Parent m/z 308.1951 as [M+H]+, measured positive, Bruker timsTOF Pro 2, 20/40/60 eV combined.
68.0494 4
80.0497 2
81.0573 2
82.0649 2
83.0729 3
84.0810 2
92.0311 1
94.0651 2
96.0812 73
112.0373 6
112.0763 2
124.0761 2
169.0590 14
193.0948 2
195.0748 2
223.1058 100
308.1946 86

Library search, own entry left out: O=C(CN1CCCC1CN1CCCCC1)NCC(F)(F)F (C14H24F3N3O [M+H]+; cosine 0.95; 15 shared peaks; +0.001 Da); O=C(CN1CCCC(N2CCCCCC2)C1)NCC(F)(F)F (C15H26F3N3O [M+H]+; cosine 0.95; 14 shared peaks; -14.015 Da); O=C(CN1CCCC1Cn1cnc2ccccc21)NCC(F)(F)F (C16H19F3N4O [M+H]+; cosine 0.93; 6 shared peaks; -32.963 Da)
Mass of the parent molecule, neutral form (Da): 307.1871
Which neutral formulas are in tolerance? C14H24F3N3O (+2.2 ppm), C11H26ClN7O (-3.0 ppm), C7H21F4N9 (+7.2 ppm), C9H25N9OS (-8.0 ppm), C14H30ClN3S (+9.5 ppm); 15 CHNOPSFCl formulas within 10 ppm
Provide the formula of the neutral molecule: C14H24F3N3O
Anything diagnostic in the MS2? 84.0810 = tetrahydropyridinium (piperidine type)
Double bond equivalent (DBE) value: 3
Groups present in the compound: amide, tertiary amine, piperidine, trifluoromethyl
Give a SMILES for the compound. O=C(CN1CCCC(N2CCCCC2)C1)NCC(F)(F)F
Name: 2-{[1,3'-bipiperidin]-1'-yl}-N-(2,2,2-trifluoroethyl)acetamide
